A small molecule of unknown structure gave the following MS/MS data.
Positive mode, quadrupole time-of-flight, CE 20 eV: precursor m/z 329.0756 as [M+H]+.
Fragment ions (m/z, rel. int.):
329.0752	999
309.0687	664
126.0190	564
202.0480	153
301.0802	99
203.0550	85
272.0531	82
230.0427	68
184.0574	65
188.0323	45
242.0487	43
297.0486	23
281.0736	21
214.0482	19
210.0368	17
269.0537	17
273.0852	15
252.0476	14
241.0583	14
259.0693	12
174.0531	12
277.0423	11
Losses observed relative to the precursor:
FH (hydrogen fluoride) to 309.0687, CO (carbon monoxide) to 301.0802
What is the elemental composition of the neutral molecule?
C14H11F3N2O4
Resolved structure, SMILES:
FC(F)(F)c1cccc2c1OCCN2C(=O)c1cc(OC)no1
